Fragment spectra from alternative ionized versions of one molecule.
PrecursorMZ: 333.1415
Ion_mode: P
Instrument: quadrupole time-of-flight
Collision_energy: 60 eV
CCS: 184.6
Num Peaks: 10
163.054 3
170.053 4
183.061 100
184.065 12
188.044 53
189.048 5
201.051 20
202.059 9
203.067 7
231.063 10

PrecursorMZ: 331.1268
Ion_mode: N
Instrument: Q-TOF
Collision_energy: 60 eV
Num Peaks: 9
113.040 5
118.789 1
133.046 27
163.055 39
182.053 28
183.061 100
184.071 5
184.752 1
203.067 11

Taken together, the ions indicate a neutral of 332.1342 from 333.1415 as [M+H]+; 332.1341 from 331.1268 as [M-H]-.
formula	C18H18F2N2O2
fragments	from the [M-H]- precursor, 203.067 C13H9F2-, 183.061 C13H8F-, 182.053 C13H7F-, 163.055 C13H7-
smiles	CC(=O)NCCNC(=O)c1ccc(-c2ccc(F)cc2C)c(F)c1
